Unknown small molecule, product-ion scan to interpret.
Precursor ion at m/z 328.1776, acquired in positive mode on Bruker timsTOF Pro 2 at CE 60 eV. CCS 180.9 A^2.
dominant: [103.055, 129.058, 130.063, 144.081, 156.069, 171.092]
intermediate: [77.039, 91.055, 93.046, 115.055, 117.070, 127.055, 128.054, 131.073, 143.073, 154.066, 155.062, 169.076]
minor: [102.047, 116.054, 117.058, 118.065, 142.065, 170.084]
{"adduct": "[M+H]+", "formula": "C17H21N5O2", "smiles": "CCN1CN(C(=O)NC(C)c2ccccc2-n2cccn2)CC1=O"}
